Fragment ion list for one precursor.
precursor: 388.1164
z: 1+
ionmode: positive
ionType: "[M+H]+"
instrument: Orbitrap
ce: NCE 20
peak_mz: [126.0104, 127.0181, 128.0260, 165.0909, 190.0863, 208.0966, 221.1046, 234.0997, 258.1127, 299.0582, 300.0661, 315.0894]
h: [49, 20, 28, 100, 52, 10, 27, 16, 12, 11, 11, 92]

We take [M+H]+, so the intact neutral weighs 388.1164 - 1.0073 = 387.1091 Da.
Only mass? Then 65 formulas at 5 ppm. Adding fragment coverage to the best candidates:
C17H18N5O4P -1.3 ppm, 100%
C18H18ClN5O3 -1.8 ppm, 100%
C11H17F4N7O2S -2.4 ppm, 97%
C10H20Cl2FN9O2 -2.5 ppm, 100%
C13H15F2N7O5 -3.0 ppm, 100%
Fragment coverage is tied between C18H18ClN5O3 and C17H18N5O4P; the assignment is C18H18ClN5O3 (-1.8 ppm, RDBE 12).
Annotated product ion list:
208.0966 C11H14NO3+, loss of C7H5ClN4
190.0863 C11H12NO2+, loss of C7H7ClN4O
165.0909 C10H13O2+, loss of C8H6ClN5O
Parts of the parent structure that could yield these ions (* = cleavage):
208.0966 *C(=O)NCCc1ccc(OC)c(OC)c1
165.0909 *CCc1ccc(OC)c(OC)c1
All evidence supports C18H18ClN5O3 with the connectivity COc1ccc(CCNC(=O)c2nnn(-c3ccc(Cl)cc3)n2)cc1OC.
